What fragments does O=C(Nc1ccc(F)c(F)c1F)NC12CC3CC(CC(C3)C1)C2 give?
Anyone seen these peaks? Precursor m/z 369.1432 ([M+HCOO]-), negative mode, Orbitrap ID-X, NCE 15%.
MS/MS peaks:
Ion m/z,Abund,assignment
44.9978,5,
146.0222,7,C6H3F3N-
323.1360,100,
369.1416,2,
